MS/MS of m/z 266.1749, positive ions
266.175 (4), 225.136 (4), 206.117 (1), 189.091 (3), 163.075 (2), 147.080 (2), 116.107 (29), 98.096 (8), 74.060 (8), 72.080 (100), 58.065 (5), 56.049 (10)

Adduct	[M+H]+
Neutral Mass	265.1678
Formula	C15H23NO3
Fragments	225.136 C12H19NO3+, 116.107 C6H14NO+, 98.096 C6H12N+, 74.060 C3H8NO+, 72.080 C4H10N+, 58.065 C3H8N+, 56.049 C3H6N+
Smiles	c1cccc(OCC=C)c1OCC(O)CNC(C)C
Name	oxprenolol
Instrument	Orbitrap ID-X
Collision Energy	NCE 30%
